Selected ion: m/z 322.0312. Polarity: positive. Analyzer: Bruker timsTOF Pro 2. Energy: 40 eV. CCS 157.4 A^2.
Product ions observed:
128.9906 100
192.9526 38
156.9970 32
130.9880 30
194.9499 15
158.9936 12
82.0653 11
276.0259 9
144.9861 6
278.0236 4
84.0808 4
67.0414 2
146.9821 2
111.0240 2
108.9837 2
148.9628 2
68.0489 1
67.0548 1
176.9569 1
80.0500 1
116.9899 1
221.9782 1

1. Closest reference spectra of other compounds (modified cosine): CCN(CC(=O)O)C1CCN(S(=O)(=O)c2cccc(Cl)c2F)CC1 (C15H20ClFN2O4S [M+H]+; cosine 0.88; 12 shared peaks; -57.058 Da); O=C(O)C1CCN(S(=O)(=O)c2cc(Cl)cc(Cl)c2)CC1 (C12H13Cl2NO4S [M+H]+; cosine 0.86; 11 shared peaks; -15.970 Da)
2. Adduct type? [M+H]+
3. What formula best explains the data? C12H13ClFNO4S
4. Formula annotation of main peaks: 192.9526 C6H3ClFO2S+, 128.9906 C6H3ClF+, 82.0653 C5H8N+
5. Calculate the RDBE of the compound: 6
6. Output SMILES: CC1CCC(C(=O)O)N1S(=O)(=O)c1cc(F)ccc1Cl
